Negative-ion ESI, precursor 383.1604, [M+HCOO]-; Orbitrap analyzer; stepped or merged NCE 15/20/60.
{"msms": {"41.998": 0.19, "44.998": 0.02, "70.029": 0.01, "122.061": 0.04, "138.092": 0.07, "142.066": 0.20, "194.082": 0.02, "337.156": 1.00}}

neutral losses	CH2O2 (formic acid from the adduct) to 337.156
formula	C20H22N2O3
smiles	O=C(O)C12CCC(C(=O)NCCc3cnc4ccccc4c3)(CC1)C2
